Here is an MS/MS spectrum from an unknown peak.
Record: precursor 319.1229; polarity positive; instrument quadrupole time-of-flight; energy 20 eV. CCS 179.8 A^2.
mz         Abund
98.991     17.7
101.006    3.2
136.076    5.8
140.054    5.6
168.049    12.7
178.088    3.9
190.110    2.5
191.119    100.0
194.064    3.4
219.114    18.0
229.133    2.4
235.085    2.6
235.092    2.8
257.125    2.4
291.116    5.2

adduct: [M+H]+
formula: C15H18N4O2S
groups: amide; methoxy; aniline nitrogen; benzene ring; piperazine
smiles: n1nsc(C(=O)N2CCN(c3cccc(OC)c3)CC2)c1C
name: 1-(3-methoxyphenyl)-4-(4-methyl-1,2,3-thiadiazole-5-carbonyl)piperazine
